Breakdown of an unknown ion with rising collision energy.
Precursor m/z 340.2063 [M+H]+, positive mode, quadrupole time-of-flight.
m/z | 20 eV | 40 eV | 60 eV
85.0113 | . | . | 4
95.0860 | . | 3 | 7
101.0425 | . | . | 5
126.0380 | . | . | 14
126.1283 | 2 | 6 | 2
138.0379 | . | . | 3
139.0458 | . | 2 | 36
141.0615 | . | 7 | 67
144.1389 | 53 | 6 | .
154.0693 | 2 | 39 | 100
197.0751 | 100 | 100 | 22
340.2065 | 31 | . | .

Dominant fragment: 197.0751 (C9H13N2OS+) at low energy, 154.0693 (C8H12NS+) at high energy.
Main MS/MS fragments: 197.0751 C9H13N2OS+; 154.0693 C8H12NS+; 144.1389 C8H18NO+; 141.0615 C7H11NS+; 139.0458 C7H9NS+; 126.0380 C6H8NS+. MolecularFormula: C17H29N3O2S. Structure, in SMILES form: CCc1nc(CCNC(=O)N(C)CC2CCCCC2O)sc1C. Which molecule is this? 3-[2-(4-ethyl-5-methyl-1,3-thiazol-2-yl)ethyl]-1-[(2-hydroxycyclohexyl)methyl]-1-methylurea.
